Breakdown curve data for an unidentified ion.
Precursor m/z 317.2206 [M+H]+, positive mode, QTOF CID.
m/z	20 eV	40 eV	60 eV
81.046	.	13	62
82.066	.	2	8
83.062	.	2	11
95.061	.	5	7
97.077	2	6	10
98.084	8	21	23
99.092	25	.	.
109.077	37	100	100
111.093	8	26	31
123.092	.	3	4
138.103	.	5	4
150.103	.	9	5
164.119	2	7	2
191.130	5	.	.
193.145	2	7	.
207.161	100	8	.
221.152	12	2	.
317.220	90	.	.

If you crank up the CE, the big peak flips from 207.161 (C11H19N4+) to 109.077 (C6H9N2+).
{"formula": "C15H24N8", "smiles": "c1cn(CC)c(CN2CCN(Cc3nnnn3C3CC3)CC2)n1"}
